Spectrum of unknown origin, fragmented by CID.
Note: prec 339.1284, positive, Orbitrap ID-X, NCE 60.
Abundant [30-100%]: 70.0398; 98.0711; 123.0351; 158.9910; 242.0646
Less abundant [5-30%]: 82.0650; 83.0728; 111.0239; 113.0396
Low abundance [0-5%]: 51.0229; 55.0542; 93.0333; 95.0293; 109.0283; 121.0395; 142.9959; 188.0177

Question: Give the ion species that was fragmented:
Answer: [M+H]+
Question: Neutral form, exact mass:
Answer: 338.1213
Question: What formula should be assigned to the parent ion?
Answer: C15H20FN4O2S+
Question: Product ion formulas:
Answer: 242.0646 C11H13FNO2S+, 158.9910 C6H4FO2S+, 98.0711 C4H8N3+, 83.0728 C5H9N+, 82.0650 C5H8N+, 70.0398 C2H4N3+, 55.0542 C4H7+
Question: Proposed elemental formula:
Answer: C15H19FN4O2S
Question: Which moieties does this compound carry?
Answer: sulfonamide; benzene ring; piperidine; aryl fluoride
Question: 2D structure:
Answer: N1(S(=O)(=O)c2ccccc2F)CCCCC1c1nncn1CC
Question: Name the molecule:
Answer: 2-(4-ETHYL-4H-1,2,4-TRIAZOL-3-YL)-1-(2-FLUOROBENZENESULFONYL)PIPERIDINE
